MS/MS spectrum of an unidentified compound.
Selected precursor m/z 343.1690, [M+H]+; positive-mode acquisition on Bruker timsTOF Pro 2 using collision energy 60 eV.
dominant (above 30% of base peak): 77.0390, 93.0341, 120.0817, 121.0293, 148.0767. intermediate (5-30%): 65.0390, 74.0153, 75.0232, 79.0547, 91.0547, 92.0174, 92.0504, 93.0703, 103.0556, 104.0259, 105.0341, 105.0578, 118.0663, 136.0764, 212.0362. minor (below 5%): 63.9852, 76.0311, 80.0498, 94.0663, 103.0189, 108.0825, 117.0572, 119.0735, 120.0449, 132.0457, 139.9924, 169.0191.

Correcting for [M+H]+, the parent compound comes out at 343.1690 - 1.0073 = 342.1617 Da.
53 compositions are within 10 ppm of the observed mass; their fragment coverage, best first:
C16H26N2O4S +1.2 ppm, 100%
C14H23FN6OS -6.1 ppm, 98%
C15H24FN4O2P -1.1 ppm, 97%
C14H20F2N6O2 +0.4 ppm, 96%
C19H23ClN4 +1.8 ppm, 95%
Fragment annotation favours C16H26N2O4S, with a +1.2 ppm error and RDBE of 5.
The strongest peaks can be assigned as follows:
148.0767 C9H10NO+, loss of C7H17NO3S
120.0817 C8H10N+, loss of C8H17NO4S
105.0341 C7H5O+, loss of C9H22N2O3S; benzoyl
92.0504 C6H6N+, loss of C10H21NO4S
77.0390 C6H5+, loss of C10H22N2O4S; phenyl
75.0232 C6H3+, loss of C10H24N2O4S
65.0390 C5H5+, loss of C11H22N2O4S
The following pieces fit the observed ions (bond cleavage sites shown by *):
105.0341 *C(=O)c1ccc(*)cc1
77.0390 *c1ccc(*)cc1
75.0232 *c1ccc(*)cc1
With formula C16H26N2O4S, the structure that explains the spectrum is CCNS(=O)(=O)c1ccc(C(=O)NCC(O)CC(C)(C)C)cc1.
